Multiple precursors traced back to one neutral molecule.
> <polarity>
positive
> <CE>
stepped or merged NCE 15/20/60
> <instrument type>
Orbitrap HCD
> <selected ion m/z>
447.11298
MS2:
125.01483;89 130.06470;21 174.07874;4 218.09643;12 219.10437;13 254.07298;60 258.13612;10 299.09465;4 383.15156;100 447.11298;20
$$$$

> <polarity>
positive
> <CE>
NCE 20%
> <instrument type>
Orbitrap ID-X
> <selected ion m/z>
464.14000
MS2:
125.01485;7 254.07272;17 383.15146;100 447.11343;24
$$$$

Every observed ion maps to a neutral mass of 446.1057 from 447.11298 as [M+H]+, 446.1062 from 464.14000 as [M+NH4]+.
{"formula": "C22H23ClN2O4S", "fragments": "from the [M+H]+ precursor, 258.13612 C15H18N2O2+; 174.07874 C10H10N2O+; 130.06470 C9H8N+; 125.01483 C7H6Cl+", "smiles": "O=C(Cn1cc(S(=O)(=O)Cc2ccccc2Cl)c2ccccc21)NCC1CCCO1"}
